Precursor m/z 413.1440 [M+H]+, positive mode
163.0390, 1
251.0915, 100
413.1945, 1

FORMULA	C19H24O10
PRECURSOR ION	C19H25O10+
FRAGMENTS	251.0915 C13H15O5+
NEUTRAL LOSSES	C6H10O5 (an anhydrohexose) to 251.0915
CLASS	Coumarins and derivatives / Coumarin glycosides
SMILES	C1(Oc2c(OC)cc(C)c3c(OC)c(C)c(=O)oc23)OC(CO)C(O)C(O)C1O
INSTRUMENT	Orbitrap ID-X
COLLISION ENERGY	20% (normalized)
